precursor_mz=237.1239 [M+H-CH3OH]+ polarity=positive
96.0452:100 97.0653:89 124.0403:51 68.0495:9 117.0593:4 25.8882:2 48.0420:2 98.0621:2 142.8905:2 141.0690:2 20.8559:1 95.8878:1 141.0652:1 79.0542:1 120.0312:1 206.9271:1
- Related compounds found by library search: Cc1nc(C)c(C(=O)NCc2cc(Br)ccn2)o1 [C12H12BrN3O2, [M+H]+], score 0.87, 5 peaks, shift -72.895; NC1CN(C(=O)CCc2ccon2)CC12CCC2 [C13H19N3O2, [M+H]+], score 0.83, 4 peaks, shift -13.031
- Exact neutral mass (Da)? 268.1423
- Identify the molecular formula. C13H20N2O4
- What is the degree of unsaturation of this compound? 5
- Known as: methyl 3-[(2,4-dimethyl-1,3-oxazol-5-yl)formamido]-3-methylpentanoate
- Molecular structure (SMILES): CCC(C)(CC(=O)OC)NC(=O)c1oc(C)nc1C
- Instrument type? Bruker timsTOF Pro 2
- Energy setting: 40 eV
